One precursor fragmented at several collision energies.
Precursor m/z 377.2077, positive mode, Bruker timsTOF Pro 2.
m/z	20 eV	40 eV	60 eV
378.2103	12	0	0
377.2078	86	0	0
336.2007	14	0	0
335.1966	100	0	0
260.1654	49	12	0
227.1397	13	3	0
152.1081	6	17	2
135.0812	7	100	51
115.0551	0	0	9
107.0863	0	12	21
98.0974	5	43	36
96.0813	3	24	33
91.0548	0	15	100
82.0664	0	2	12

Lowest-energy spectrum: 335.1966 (C18H27N2O4+) on top. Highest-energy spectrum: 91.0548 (C7H7+) on top.
Determine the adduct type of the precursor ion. [M+H]+
Fragmentation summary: 335.1966 C18H27N2O4+, 260.1654 C16H22NO2+, 227.1397 C11H19N2O3+, 152.1081 C9H14NO+, 135.0812 C9H11O+, 107.0863 C8H11+, 98.0974 C6H12N+, 96.0813 C6H10N+
Q: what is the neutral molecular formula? C20H28N2O5
Top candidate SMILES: CC(=O)N(CC(=O)O)C1CCCN(C(=O)C(C)Oc2cccc(C)c2)CC1
